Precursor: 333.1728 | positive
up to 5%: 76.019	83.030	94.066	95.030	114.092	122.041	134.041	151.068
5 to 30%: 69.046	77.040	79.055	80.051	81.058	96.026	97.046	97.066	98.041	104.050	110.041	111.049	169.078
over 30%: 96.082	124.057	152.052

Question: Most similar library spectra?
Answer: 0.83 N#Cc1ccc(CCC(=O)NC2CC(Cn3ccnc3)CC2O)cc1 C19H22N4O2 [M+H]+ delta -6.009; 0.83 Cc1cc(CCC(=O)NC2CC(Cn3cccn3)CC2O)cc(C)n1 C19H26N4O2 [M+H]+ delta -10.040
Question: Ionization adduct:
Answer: [M+H]+
Question: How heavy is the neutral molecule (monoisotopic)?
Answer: 332.1649
Question: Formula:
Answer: C17H21FN4O2
Question: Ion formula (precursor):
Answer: C17H22FN4O2+
Question: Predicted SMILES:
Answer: O=C(CCc1cncc(F)c1)NC1CC(Cn2ccnc2)CC1O
Question: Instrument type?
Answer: Bruker timsTOF Pro 2
Question: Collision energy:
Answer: 60 eV
Question: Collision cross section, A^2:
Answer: 171.6
